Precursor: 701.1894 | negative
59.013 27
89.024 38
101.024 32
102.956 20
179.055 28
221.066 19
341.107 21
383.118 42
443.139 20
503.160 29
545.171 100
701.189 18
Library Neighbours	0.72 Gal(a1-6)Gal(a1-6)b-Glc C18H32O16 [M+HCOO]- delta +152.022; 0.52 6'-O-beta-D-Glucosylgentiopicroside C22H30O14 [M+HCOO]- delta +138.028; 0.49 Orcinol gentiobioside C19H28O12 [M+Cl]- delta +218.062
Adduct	[M+Cl]-
Neutral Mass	666.2219
Formula	C24H42O21
Fragments	545.171 C20H33O17-; 503.160 C18H31O16-; 383.118 C14H23O12-; 341.107 C12H21O11-; 179.055 C6H11O6-; 101.024 C4H5O3-; 89.024 C3H5O3-; 59.013 C2H3O2-
Class	Carbohydrates and carbohydrate conjugates
Np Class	Carbohydrates; Saccharides; Polysaccharides
Smiles	OCC1OC(OCC2OC(OCC3OC(OCC4OC(O)C(O)C(O)C4O)C(O)C(O)C3O)C(O)C(O)C2O)C(O)C(O)C1O
Name	Isomaltotetraose
Reported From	Lentinula edodes
Instrument	Orbitrap ID-X
Collision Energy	NCE 20/30/60 merged
